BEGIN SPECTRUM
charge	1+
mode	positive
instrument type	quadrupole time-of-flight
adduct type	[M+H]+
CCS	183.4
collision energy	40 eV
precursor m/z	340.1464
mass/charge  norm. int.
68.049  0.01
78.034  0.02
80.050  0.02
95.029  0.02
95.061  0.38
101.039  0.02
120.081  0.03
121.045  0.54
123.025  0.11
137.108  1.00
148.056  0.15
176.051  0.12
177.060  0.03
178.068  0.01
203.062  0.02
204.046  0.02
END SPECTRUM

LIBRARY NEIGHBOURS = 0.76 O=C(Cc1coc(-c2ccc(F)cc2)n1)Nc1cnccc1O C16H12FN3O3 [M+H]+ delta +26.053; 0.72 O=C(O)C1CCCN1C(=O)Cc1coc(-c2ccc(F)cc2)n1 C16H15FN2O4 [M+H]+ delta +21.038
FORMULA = C19H18FN3O2
PRECURSOR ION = C19H19FN3O2+
FRAGMENTS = 176.051 C10H7FNO+, 148.056 C9H7FN+, 95.061 C5H7N2+
RDBE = 12
SMILES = CC(C)N(C(=O)Cc1coc(-c2ccc(F)cc2)n1)c1cccnc1
